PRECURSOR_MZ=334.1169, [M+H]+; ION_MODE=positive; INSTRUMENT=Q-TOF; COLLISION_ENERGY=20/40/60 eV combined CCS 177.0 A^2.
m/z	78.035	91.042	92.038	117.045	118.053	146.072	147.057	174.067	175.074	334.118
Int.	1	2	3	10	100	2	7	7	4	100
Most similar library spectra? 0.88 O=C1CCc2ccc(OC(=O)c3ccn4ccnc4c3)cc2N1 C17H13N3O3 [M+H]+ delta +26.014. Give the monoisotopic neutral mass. 333.1089. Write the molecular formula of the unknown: C17H14F3N3O. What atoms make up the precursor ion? C17H15F3N3O+. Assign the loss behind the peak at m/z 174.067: C8H7F3. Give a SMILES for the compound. CN(C(=O)c1ccc2nccn2c1)C(c1ccccc1)C(F)(F)F.
